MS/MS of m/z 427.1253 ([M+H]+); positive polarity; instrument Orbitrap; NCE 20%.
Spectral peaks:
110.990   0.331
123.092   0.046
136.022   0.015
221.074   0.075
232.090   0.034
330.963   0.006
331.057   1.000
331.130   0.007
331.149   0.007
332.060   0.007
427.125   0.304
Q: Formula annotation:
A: C21H22N4O2S2
Q: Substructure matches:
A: amide; benzene ring; thiophene; pyrazole; thiazole
Q: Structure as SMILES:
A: CCOc1cccc2sc(N(CCn3nc(C)cc3C)C(=O)c3cccs3)nc12
